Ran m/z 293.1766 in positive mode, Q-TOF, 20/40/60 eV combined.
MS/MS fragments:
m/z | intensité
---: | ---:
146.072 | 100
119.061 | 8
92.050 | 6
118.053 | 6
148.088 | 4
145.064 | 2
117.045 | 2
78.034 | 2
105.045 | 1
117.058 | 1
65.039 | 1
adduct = [M+H]+
neutral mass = 292.1688
precursor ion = C18H21N4+
fragments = 148.088 C8H10N3+; 146.072 C8H8N3+; 92.050 C6H6N+
formula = C18H20N4
rdbe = 11
groups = aniline nitrogen, benzene ring, pyridine, pyrazole
smiles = Cc1n[nH]c2ncc(CN3CCC(C)c4ccccc43)cc12
